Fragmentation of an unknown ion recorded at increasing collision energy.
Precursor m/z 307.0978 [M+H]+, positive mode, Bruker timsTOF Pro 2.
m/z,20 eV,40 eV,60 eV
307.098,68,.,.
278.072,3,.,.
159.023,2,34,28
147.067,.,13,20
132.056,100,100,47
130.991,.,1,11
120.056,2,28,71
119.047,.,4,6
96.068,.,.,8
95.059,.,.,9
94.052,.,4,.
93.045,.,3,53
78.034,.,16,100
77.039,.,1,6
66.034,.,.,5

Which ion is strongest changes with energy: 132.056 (C7H6N3+) at the low end, 78.034 (C5H4N+) at the high end.
FRAGMENTS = 159.023 C5H7N2O2S+; 147.067 C7H7N4+; 132.056 C7H6N3+; 130.991 C3H3N2O2S+; 120.056 C6H6N3+; 93.045 C5H5N2+; 78.034 C5H4N+
FORMULA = C12H14N6O2S
SMILES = CCn1cc(S(=O)(=O)NCc2nnc3ccccn23)cn1
